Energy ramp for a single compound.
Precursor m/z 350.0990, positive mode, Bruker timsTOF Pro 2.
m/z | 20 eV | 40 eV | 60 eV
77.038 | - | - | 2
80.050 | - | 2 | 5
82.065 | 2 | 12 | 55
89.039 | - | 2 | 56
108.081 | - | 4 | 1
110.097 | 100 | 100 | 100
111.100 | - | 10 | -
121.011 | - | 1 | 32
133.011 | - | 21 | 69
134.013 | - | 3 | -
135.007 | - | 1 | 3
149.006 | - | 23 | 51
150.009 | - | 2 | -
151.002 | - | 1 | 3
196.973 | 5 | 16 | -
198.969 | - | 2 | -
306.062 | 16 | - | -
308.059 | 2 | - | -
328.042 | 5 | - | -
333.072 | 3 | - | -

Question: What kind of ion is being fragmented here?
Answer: [M+NH4]+
Question: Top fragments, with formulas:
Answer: 306.062 C15H16NO2S2+; 196.973 C8H5O2S2+; 133.011 C8H5S+; 110.097 C7H12N+; 89.039 C7H5+; 82.065 C5H8N+
Question: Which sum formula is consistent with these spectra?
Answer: C16H16N2O2S2
Question: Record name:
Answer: N-(1-cyanocyclobutyl)-N-cyclopropyl-1-benzothiophene-3-sulfonamide
Question: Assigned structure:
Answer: N#CC1(N(C2CC2)S(=O)(=O)c2csc3ccccc23)CCC1
